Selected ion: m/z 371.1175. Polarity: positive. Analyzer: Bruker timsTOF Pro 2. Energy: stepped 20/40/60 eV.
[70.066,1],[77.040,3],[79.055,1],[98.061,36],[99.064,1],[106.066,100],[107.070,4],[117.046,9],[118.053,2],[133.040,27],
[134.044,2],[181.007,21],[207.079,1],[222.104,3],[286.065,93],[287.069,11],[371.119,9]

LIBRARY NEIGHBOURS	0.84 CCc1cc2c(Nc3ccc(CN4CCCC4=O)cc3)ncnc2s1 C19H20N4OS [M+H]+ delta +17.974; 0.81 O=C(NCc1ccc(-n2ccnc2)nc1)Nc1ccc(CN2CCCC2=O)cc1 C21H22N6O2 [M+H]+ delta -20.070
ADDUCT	[M+H]+
FORMULA	C18H18N4O3S
SMILES	O=C1CCCN1Cc1ccc(NS(=O)(=O)c2c[nH]c3ncccc23)cc1
